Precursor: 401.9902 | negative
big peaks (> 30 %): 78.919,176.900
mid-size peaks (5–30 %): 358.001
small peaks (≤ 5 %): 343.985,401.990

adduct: [M-H]-
formula: C17H14BrN3O2S
fragments: 358.001 C16H13BrN3S-, 176.900 C2BrN3S-, 78.919 Br-
neutral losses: CO2 (carbon dioxide) to 358.001
name: Lesinurad
smiles: O=C(O)CSc1nnc(Br)n1-c1ccc(C2CC2)c2ccccc12
instrument: Orbitrap ID-X
collision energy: merged NCE 15/20/60
